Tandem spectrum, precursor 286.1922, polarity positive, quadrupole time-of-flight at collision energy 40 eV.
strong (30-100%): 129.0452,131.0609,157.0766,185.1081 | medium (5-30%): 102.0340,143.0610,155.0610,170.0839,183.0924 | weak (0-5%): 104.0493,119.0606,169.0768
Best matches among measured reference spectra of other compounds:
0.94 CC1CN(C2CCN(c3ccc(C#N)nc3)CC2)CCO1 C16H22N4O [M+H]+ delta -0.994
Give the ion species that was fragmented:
[M+H]+
Best-fit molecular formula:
C17H23N3O
Molecular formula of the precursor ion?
C17H24N3O+
Assign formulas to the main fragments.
185.1081 C12H13N2+; 157.0766 C10H9N2+; 143.0610 C9H7N2+; 131.0609 C8H7N2+; 129.0452 C8H5N2+
Write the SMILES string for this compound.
N1(C2CCN(c3ccc(C#N)cc3)CC2)CCOC(C)C1
